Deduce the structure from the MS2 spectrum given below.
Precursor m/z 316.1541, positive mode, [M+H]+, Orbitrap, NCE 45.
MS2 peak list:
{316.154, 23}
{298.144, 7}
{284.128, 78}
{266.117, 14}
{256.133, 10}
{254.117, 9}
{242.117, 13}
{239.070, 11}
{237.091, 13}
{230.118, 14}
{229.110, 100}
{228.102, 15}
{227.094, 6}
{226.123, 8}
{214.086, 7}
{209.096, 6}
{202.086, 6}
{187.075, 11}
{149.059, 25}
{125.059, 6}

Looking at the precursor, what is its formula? C18H22NO4+. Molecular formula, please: C18H21NO4. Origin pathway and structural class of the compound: Alkaloids > Tyrosine alkaloids > Cephalotaxus alkaloids. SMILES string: COC1=CC23CCCN2CCc2cc4c(cc2C3C1O)OCO4. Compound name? Cephalotaxine.
